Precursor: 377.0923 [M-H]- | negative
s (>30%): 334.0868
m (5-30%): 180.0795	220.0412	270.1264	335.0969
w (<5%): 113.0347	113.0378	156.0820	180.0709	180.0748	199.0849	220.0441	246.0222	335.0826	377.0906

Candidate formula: C16H18N4O5S. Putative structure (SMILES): Cc1ccc(S(=O)(=O)n2ccc(C(=O)NCCC(=O)NC(N)=O)c2)cc1. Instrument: Bruker timsTOF Pro 2. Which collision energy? 20 eV. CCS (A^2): 185.8.
